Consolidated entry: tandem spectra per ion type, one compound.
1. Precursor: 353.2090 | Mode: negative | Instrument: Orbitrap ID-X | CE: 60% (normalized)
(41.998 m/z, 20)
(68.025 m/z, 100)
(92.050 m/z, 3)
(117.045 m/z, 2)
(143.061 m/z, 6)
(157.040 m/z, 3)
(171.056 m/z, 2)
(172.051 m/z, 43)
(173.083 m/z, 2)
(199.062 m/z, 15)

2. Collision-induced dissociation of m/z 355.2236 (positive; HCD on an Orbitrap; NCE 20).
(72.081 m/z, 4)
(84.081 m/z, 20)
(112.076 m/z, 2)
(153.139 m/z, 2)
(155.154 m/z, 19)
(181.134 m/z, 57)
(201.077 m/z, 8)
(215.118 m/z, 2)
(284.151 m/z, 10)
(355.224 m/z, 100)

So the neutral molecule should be 354.2163 from 353.2090 as [M-H]-; 354.2163 from 355.2236 as [M+H]+.
Formula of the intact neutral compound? C19H26N6O
Fragment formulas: from the [M-H]- precursor, 199.062 C10H7N4O-; 143.061 C9H7N2-; 68.025 C2H2N3-; 41.998 CNO-
Structure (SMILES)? O=C(Nc1cccc(Cn2cncn2)c1)N1CCCC(N2CCCC2)C1
